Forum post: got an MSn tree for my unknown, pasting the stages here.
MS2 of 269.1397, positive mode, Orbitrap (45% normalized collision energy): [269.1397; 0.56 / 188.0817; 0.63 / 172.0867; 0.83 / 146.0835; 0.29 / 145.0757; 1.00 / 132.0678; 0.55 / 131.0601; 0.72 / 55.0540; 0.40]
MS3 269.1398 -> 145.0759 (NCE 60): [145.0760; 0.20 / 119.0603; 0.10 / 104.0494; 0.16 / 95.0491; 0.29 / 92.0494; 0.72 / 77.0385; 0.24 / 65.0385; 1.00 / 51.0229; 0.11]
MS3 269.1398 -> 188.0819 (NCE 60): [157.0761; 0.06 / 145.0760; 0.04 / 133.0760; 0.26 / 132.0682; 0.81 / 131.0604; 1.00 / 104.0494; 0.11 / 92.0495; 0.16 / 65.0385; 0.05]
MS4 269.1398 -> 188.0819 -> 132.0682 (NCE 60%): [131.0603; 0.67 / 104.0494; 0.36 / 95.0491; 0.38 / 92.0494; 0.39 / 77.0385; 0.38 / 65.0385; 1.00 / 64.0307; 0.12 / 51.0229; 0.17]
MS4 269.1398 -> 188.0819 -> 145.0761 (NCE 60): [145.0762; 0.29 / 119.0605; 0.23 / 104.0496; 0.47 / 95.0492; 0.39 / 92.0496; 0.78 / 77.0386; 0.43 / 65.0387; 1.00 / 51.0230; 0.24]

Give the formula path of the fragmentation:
C15H17N4O+ -(C6H8N2O)-> C9H9N2+
Which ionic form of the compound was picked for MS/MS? [M+H]+
Chemical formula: C15H16N4O
Output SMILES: Cc1nc2ccccc2n1Cc1noc(C2(C)CC2)n1
